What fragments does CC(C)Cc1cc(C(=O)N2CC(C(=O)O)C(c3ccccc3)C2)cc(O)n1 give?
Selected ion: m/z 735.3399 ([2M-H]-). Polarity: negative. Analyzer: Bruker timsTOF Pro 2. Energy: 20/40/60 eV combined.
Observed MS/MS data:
>30% | 367.1681 [C21H23N2O4-]
5-30% | 193.0980 [C10H13N2O2-]; 205.0976 [C11H13N2O2-]
<5% | 117.0701 [C9H9-]; 150.0910 [C9H12NO-]
Collision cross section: 269.9
